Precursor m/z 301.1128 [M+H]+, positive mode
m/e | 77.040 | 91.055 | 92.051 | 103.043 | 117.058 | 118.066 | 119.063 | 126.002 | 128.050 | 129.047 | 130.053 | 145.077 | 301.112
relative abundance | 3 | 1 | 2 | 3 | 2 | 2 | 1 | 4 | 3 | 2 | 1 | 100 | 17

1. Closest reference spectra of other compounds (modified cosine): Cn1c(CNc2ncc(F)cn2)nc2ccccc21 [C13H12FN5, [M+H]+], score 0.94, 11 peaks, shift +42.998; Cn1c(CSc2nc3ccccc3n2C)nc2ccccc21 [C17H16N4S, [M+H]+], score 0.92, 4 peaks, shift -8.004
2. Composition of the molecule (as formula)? C15H16N4OS
3. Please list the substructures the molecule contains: amide; benzene ring; imidazole; thiazole
4. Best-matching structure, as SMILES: Cc1nc(C(=O)N(C)Cc2nc3ccccc3n2C)cs1
5. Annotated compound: N,2-dimethyl-N-[(1-methyl-1H-1,3-benzodiazol-2-yl)methyl]-1,3-thiazole-4-carboxamide
6. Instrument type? Bruker timsTOF Pro 2
7. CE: stepped 20/40/60 eV
8. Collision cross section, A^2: 170.7
